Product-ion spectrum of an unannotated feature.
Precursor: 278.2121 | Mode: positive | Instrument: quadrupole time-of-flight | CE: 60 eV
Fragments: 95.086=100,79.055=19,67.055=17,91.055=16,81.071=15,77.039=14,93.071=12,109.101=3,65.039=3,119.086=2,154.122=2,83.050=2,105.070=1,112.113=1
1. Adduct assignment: [M+H]+
2. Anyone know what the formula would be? C17H27NO2
3. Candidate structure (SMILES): C=CCC1(NC(=O)CC2CC3CCC2C3)CCOCC1
4. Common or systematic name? 2-{bicyclo[2.2.1]heptan-2-yl}-N-[4-(prop-2-en-1-yl)oxan-4-yl]acetamide
